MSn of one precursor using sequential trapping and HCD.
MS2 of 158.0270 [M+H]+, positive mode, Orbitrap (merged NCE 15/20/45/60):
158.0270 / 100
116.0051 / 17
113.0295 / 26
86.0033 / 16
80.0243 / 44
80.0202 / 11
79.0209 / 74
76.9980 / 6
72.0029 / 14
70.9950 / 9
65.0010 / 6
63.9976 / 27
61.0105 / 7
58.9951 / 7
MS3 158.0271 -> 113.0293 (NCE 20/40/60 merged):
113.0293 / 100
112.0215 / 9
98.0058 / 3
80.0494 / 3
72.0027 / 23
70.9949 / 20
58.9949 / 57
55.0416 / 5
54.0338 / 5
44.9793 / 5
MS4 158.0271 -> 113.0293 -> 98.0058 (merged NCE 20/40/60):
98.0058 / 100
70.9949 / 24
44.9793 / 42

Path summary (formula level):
C6H8NO2S+ -(CHO2)-> C5H7NS+ -(CH3)-> C4H4NS+
- Give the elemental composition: C6H7NO2S
- Top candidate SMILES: Cc1ncc(CC(=O)O)s1
